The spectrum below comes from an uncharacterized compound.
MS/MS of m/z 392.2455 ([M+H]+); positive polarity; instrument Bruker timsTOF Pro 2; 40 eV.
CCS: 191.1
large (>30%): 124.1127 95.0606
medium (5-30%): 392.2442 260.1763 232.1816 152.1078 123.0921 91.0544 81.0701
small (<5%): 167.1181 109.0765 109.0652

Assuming [M+H]+, what neutral mass results? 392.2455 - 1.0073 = 391.2382 Da.
Even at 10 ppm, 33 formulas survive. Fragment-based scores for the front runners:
C20H30FN5O2 -0.3 ppm, 100%
C21H34N3O2P -1.6 ppm, 100%
C23H29N5O +2.6 ppm, 100%
Candidate C23H29N5O preferred (+2.6 ppm, RDBE 12); candidates such as C20H30FN5O2 achieve the same coverage only with more heteroatom kinds.
The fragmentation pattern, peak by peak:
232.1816 C14H22N3+, loss of C9H8N2O
124.1127 C8H14N+, loss of C15H16N4O
95.0606 C5H7N2+, loss of C18H23N3O
91.0544 C7H7+, loss of C16H23N5O; benzyl/tropylium
81.0701 C6H9+, loss of C17H21N5O
Structural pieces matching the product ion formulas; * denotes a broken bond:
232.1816 *C12CCCC1CN(CCCc1cnn(C)c1)C2
124.1127 *CN1CC2CCCC2(*)C1
95.0606 *Cc1cnn(C)c1
91.0544 *Cc1ccccc1
Identified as Cn1cc(CCCN2CC3CCCC3(c3nc(Cc4ccccc4)no3)C2)cn1 (molecular formula C23H29N5O).
